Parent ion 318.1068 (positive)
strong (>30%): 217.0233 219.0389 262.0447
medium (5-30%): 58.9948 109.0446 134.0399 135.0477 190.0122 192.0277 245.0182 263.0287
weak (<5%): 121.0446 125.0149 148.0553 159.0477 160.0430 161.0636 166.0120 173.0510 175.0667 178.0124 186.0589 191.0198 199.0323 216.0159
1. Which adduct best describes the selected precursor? [M+H]+
2. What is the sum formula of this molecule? C16H16FN3OS
3. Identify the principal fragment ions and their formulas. 262.0447 C12H9FN3OS+, 245.0182 C12H6FN2OS+, 219.0389 C11H8FN2S+, 217.0233 C11H6FN2S+, 109.0446 C7H6F+
4. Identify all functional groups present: amide, benzene ring, imidazole, thiazole, aryl fluoride
5. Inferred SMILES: n1c(-c2ccc(F)cc2)cn2c(C(=O)NC(C)(C)C)csc12
6. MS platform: Orbitrap ID-X
7. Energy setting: 60% (normalized)
